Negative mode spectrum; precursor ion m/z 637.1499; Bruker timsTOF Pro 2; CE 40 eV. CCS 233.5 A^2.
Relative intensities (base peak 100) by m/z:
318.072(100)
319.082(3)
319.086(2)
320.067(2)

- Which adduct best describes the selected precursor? [2M-H]-
- Formula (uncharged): C15H14FN3O2S
